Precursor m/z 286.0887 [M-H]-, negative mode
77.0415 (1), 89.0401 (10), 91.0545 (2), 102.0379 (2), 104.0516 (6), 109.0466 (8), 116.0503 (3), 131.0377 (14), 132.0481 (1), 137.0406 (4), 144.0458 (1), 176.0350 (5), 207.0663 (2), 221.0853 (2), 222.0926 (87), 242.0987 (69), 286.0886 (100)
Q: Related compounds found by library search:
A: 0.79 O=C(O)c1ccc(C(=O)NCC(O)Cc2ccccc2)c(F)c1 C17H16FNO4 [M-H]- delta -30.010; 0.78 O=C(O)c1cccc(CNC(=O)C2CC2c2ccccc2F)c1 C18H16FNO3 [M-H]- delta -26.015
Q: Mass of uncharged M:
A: 287.0958
Q: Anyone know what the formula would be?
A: C16H14FNO3
Q: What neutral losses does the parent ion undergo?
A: CO2 (carbon dioxide) to 242.0987
Q: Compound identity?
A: 3-{[(2-fluoro-5-methylphenyl)formamido]methyl}benzoic acid
Q: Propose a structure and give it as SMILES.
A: Cc1ccc(F)c(C(=O)NCc2cccc(C(=O)O)c2)c1
Q: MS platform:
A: Bruker timsTOF Pro 2
Q: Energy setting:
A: 20/40/60 eV combined
Q: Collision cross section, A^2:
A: 175.1
